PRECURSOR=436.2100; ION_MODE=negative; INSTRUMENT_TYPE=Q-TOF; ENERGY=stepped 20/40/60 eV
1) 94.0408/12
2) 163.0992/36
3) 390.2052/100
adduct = [M+HCOO]-
candidate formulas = C21H25N7O (-0.7 ppm), C20H32ClF2NO2 (+7.2 ppm), C16H31FN5O3P (-7.8 ppm); 58 CHNOPSFCl formulas within 10 ppm
formula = C21H25N7O
fragments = 390.2052 C21H24N7O-, 163.0992 C8H11N4-, 94.0408 C4H4N3-
smiles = N1(c2cccnn2)CCN(C(=O)Nc2cnn(-c3cccc(C)c3)c2CC)CC1
